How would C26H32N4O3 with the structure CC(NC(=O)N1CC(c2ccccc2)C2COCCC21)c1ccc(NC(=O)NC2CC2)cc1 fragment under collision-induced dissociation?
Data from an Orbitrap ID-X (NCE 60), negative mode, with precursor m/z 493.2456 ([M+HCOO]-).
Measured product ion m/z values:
strong (>30%): 44.9977 118.0657
medium (5-30%): 41.9981
weak (<5%): 172.1125
